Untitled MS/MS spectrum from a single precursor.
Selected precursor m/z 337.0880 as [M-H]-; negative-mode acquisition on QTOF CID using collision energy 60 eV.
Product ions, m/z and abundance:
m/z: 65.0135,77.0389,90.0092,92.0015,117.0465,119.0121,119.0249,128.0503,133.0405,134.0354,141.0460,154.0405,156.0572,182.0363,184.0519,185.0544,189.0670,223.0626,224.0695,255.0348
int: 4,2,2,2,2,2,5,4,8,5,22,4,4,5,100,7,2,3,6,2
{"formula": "C16H14N6OS", "groups": "thioether; benzene ring; imidazole; pyrazole; pyrimidine", "name": "6-{[(1-methyl-1H-imidazol-2-yl)sulfanyl]methyl}-1-phenyl-1H,4H,5H-pyrazolo[3,4-d]pyrimidin-4-one", "smiles": "Cn1ccnc1SCc1nc2c(cnn2-c2ccccc2)c(=O)[nH]1"}
